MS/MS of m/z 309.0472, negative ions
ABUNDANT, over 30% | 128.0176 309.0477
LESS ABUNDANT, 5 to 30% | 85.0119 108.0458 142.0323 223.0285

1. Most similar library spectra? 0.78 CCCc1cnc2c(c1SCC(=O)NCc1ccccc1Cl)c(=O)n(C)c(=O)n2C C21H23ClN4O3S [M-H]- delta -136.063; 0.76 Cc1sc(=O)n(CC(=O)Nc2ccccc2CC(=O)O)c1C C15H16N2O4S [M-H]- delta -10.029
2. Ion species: [M-H]-
3. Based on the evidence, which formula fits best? C14H15ClN2O2S
4. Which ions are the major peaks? 142.0323 C6H8NOS-, 128.0176 C5H6NOS-
5. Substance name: N-[(3-chlorophenyl)methyl]-2-(4,5-dimethyl-2-oxo-2,3-dihydro-1,3-thiazol-3-yl)acetamide
6. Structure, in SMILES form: Cc1sc(=O)n(CC(=O)NCc2cccc(Cl)c2)c1C
7. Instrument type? Bruker timsTOF Pro 2
8. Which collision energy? 20/40/60 eV combined
9. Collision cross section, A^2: 171.1
